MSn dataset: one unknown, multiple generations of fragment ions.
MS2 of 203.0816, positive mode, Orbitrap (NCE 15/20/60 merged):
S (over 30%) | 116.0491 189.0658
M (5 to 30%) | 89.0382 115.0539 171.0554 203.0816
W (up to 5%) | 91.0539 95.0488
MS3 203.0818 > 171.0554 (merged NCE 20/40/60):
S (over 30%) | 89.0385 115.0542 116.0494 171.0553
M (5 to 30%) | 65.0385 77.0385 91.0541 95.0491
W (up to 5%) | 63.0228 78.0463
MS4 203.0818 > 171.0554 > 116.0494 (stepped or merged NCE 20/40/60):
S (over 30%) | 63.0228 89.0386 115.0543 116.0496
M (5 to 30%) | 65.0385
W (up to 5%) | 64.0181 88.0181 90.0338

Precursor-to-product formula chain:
C11H11N2O2+ -(CH4O)-> C10H7N2O+ -(C2HNO)-> C8H6N+
Q: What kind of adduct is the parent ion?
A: [M+H-H2O]+
Q: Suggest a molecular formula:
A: C11H12N2O3
Q: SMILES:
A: O=C(Nc1cccc(C(=O)O)c1)NC1CC1
